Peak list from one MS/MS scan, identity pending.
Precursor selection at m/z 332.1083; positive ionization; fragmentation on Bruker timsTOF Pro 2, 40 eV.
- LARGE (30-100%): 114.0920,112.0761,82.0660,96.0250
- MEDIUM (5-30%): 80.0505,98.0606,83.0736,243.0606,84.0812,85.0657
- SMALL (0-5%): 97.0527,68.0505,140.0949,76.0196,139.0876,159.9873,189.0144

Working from [M+H]+: M = 332.1083 - 1.0073 = 331.1010 Da.
67 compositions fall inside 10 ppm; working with C13H18FN3O4S (+2.5 ppm; RDBE 6).
What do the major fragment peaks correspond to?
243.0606 C10H12FN2O2S+, loss of C3H7NO2
114.0920 C6H12NO+, loss of C7H7FN2O3S
112.0761 C6H10NO+, loss of C7H9FN2O3S
98.0606 C5H8NO+, loss of C8H11FN2O3S
96.0250 C5H3FN+, loss of C8H16N2O4S
85.0657 C5H9O+, loss of C8H10FN3O3S
84.0812 C5H10N+, loss of C8H9FN2O4S
83.0736 C5H9N+, loss of C8H10FN2O4S
82.0660 C5H8N+, loss of C8H11FN2O4S
This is 1-[(5-fluoropyridin-3-yl)sulfonyl]-2-(methoxymethyl)-N-methylpyrrolidine-2-carboxamide (C13H18FN3O4S): CNC(=O)C1(COC)CCCN1S(=O)(=O)c1cncc(F)c1
